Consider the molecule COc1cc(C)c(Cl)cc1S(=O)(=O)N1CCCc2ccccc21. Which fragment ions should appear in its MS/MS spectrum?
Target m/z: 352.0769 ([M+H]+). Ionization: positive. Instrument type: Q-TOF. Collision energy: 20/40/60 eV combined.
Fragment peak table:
{"data": {"77.039": 3, "103.054": 4, "104.050": 20, "105.070": 5, "117.058": 5, "118.065": 8, "131.050": 4, "132.081": 91, "133.089": 100, "148.076": 22, "196.043": 15, "352.077": 7}}
